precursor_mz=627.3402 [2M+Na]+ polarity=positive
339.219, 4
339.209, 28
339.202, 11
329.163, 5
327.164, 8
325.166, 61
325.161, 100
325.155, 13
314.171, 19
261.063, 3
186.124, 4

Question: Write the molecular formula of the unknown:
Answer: C16H22N4O2
Question: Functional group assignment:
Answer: urea; benzene ring
Question: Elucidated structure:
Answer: CCC(Cc1ccc(C)cc1)NC(=O)NCc1noc(C)n1
Question: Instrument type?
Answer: Bruker timsTOF Pro 2
Question: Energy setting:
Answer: 60 eV
Question: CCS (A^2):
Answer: 240.7
